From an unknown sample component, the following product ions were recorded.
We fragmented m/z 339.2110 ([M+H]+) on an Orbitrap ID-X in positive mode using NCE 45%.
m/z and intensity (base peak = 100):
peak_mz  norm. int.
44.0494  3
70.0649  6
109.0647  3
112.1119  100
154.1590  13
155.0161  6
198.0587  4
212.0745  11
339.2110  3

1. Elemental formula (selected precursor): C18H31N2O2S+
2. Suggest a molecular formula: C18H30N2O2S
3. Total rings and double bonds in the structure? 5
4. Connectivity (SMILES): c1c(C)cccc1S(=O)(=O)N(C)C(C)CCN1CCC(C)CC1
